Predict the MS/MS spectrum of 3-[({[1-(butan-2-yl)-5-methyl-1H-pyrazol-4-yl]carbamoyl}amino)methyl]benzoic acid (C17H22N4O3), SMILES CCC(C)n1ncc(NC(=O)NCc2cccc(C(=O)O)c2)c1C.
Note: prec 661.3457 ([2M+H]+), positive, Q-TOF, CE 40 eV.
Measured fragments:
+++ above 30% of base peak:
331.178 [C17H23N4O3+]
++ 5-30%:
180.114 [C9H14N3O+]
+ below 5%:
98.073 [C4H8N3+] 240.075 [C13H10N3O2+]
Ion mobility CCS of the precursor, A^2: 255.0
